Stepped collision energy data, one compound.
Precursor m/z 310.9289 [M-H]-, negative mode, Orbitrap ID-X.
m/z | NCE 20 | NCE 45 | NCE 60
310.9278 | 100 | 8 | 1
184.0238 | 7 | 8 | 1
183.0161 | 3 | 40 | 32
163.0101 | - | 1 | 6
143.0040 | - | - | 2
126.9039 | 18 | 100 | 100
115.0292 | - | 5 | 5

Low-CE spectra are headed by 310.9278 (C8H3F3IN2-); high-CE spectra are headed by 126.9039 (I-).
For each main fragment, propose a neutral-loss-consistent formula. 183.0161 C8H2F3N2-; 126.9039 I-
Composition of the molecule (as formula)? C8H4F3IN2
Can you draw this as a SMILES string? FC(F)(F)c1ccc2c(I)[nH]nc2c1
Identity: 3-Iodo-6-(trifluoromethyl)-1H-indazole
